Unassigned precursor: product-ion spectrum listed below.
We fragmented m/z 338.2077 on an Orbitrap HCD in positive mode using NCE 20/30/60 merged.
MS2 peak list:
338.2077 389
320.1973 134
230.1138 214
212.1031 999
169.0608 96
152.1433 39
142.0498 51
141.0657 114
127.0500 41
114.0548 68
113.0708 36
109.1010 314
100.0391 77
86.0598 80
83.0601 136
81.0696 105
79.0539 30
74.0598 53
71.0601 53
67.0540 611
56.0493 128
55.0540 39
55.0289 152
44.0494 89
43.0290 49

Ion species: [M+H]+. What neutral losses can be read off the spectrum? H2O (water) to 320.1973. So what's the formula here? C17H27N3O4. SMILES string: CCc1noc(COCC(=O)N2CCOC3(CCCCCC3)C2)n1. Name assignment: 2-[(3-ethyl-1,2,4-oxadiazol-5-yl)methoxy]-1-{1-oxa-4-azaspiro[5.6]dodecan-4-yl}ethan-1-one.
